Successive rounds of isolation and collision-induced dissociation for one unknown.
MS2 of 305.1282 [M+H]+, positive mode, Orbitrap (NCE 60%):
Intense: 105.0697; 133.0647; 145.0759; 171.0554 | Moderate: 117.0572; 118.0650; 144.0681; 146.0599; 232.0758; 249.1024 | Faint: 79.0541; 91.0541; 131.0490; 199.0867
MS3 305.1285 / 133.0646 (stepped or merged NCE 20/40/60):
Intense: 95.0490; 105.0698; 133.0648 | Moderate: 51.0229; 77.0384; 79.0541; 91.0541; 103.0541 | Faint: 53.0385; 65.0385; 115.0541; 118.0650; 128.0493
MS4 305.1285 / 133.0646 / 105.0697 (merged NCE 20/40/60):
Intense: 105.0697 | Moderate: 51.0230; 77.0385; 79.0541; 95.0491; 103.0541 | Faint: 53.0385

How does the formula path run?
C19H17N2O2+, minus C10H8N2O gives C9H9O+, minus CO gives C8H9+
FORMULA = C19H16N2O2
NAME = N-(quinolin-3-yl)-3,4-dihydro-2H-1-benzopyran-4-carboxamide
SMILES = O=C(Nc1cnc2ccccc2c1)C1CCOc2ccccc21
